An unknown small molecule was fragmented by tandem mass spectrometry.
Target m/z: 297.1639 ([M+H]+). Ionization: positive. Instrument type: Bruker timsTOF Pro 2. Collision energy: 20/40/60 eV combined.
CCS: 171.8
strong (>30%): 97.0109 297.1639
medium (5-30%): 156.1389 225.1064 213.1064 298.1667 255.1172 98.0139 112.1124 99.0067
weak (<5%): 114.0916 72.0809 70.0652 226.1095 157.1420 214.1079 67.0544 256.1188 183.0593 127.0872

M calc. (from [M+H]+): 297.1639 - 1.0073 = 296.1566 Da
Mass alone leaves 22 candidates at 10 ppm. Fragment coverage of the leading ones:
C15H24N2O2S +2.6 ppm, 85%
C8H21FN8OS +7.8 ppm, 71%
C10H22F2N6S -9.6 ppm, 56%
best_formula=C15H24N2O2S ppm_error=+2.6 rdbe=5
Peak-by-peak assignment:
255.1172 C12H19N2O2S+, loss of propene (C3H6)
225.1064 C11H17N2OS+, loss of C4H8O
213.1064 C10H17N2OS+, loss of C5H8O
156.1389 C9H18NO+, loss of C6H7NOS
114.0916 C6H12NO+, loss of C9H13NOS
112.1124 C7H14N+, loss of C8H11NO2S
97.0109 C5H5S+, loss of C10H20N2O2
Output: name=2-[(oxan-4-yl)(propan-2-yl)amino]-N-[(thiophen-2-yl)methyl]acetamide; formula=C15H24N2O2S; smiles=CC(C)N(CC(=O)NCc1cccs1)C1CCOCC1
